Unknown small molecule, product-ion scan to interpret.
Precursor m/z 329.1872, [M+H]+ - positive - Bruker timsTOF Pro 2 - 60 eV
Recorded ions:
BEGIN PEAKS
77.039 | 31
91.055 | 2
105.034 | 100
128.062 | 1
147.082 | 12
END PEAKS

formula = C19H24N2O3
groups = amide; benzene ring
smiles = C1C(NC(=O)C2CCC2)CN1C(=O)C1(c2ccccc2)CCCO1
name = N-[1-(2-phenyloxolane-2-carbonyl)azetidin-3-yl]cyclobutanecarboxamide
